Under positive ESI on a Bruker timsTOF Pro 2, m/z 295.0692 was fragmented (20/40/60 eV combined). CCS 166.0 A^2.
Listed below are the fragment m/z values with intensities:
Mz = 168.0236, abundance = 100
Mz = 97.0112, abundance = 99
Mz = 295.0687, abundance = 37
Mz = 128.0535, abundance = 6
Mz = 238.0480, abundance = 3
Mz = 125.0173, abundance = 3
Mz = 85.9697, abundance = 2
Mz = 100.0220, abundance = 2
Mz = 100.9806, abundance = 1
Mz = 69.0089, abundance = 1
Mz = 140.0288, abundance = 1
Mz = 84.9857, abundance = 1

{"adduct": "[M+H]+", "fragments": "168.0236 C6H6N3OS+; 128.0535 C6H10NS+; 97.0112 C5H5S+", "formula": "C12H14N4OS2", "groups": "urea, thiophene", "smiles": "CN(Cc1cccs1)C(=O)Nc1nnc(C2CC2)s1"}
